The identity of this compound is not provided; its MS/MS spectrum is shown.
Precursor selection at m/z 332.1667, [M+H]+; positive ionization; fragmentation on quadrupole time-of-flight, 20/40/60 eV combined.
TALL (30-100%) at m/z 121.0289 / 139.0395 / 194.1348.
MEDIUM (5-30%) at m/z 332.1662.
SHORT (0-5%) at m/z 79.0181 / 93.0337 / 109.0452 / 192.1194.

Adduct [M+H]+ -> M = 332.1667 - 1.0073 = 331.1594 Da
Of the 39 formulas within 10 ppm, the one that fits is C19H22FNO3 (+3.2 ppm, RDBE 9).
Fragments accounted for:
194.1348 C12H17FN+, loss of C7H6O3
139.0395 C7H7O3+, loss of C12H16FN
121.0289 C7H5O2+, loss of C12H18FNO
93.0337 C6H5O+, loss of C13H18FNO2
79.0181 C5H3O+, loss of C14H20FNO2
Final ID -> Cc1oc(CN2CCC(Cc3ccccc3F)CC2)cc1C(=O)O | C19H22FNO3
